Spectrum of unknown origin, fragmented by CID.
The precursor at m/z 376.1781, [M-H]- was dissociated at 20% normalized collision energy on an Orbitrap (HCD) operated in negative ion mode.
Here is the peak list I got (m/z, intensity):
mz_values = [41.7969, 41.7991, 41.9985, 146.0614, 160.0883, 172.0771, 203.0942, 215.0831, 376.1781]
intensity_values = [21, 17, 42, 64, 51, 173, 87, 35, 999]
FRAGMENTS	215.0831 C12H11N2O2-, 203.0942 C10H11N4O-, 172.0771 C11H10NO-, 160.0883 C9H10N3-, 146.0614 C9H8NO-, 41.9985 CNO-
DIAGNOSTIC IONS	41.9985 = cyanate
FORMULA	C21H23N5O2
GROUPS	amide; lactam; benzene ring; pyridine; pyrazole
SMILES	Cc1nc2c(cc1C(=O)NC(C)c1ccc3c(c1)CCC(=O)N3)c(C)nn2C
